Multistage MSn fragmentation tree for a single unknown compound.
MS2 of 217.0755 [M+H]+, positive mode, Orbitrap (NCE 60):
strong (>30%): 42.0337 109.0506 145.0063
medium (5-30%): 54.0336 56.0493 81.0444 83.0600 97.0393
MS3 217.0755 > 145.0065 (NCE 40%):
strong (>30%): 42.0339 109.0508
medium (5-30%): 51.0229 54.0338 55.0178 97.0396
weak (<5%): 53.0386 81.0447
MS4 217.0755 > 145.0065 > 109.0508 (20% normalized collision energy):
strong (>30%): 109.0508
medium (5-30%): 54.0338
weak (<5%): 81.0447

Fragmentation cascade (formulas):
C7H13N4O2S+ -(C3H8N2)-> C4H5N2O2S+
Question: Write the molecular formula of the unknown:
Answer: C7H12N4O2S
Question: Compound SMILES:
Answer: Cn1cc(S(=O)(=O)N2CC(N)C2)cn1
